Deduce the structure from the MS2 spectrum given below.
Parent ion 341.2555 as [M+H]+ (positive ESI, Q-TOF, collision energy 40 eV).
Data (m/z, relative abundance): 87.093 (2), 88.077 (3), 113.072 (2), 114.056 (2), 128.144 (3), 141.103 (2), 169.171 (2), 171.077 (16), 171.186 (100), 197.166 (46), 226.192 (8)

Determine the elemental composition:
C17H32N4O3
Q: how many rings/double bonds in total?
4
What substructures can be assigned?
amide; tertiary amine; urea; piperazine; morpholine
Q: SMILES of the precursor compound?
CC(C)(C)CCN1CCN(C(=O)NCC(=O)N2CCOCC2)CC1
